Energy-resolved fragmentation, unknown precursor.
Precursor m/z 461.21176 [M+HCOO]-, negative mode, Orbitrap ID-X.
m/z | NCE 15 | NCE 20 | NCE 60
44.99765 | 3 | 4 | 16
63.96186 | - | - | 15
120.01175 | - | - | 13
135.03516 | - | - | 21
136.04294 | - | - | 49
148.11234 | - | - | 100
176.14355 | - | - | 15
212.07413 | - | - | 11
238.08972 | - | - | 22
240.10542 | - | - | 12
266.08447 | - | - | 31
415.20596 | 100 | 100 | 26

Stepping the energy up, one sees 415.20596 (C23H31N2O3S-) lose its lead to 148.11234 (C10H14N-).
formula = C23H32N2O3S
smiles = CCc1cccc(CC)c1NC(=O)CCc1ccc(S(=O)(=O)NC(C)(C)C)cc1
name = 3-{4-[(tert-butylamino)sulfonyl]phenyl}-N-(2,6-diethylphenyl)propanamide
